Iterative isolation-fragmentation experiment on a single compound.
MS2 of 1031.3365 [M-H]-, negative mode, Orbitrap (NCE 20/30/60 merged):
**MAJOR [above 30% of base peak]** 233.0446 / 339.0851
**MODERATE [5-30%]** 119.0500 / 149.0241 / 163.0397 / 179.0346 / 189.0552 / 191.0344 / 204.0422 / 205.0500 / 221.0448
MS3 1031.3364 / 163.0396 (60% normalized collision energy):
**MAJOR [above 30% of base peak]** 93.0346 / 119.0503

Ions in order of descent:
C49H59O24-, minus C40H52O21 gives C9H7O3-
Formula: C49H60O24
Class: Organooxygen compounds / Carbohydrates and carbohydrate conjugates
Smiles: CC(=O)OC1C(C)OC(OC2C(C)OC(OC3C(C)OC(c4c(O)cc(OC5OC(CO)C(O)C5O)c(C(=O)CCc5ccc(O)cc5)c4O)C(O)C3O)C(O)C2OC(=O)C=Cc2ccc(O)cc2)C(O)C1O
